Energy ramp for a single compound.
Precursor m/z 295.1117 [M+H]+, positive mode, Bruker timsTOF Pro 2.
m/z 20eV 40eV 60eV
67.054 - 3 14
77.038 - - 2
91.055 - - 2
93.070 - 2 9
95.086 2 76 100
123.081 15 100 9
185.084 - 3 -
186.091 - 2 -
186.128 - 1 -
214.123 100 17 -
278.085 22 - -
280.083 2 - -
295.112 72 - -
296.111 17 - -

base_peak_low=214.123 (C14H16NO+); base_peak_high=95.086 (C7H11+)
Fragments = 278.085 C14H16NO3S+; 214.123 C14H16NO+; 123.081 C8H11O+; 95.086 C7H11+; 67.054 C5H7+
Formula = C14H18N2O3S
Smiles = NS(=O)(=O)c1cccc(NC(=O)C23CCC(CC2)C3)c1
